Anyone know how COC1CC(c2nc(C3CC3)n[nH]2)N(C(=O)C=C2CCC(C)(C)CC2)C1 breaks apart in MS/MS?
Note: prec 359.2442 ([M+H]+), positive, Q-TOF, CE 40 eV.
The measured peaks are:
up to 5%: 109.102 [C8H13+] | 5 to 30%: 81.071 [C6H9+]	100.076 [C5H10NO+]	123.118 [C9H15+]	151.113 [C10H15O+] | over 30%: 110.072 [C5H8N3+]	136.088 [C7H10N3+]	160.088 [C9H10N3+]	177.114 [C9H13N4+]	209.141 [C10H17N4O+]
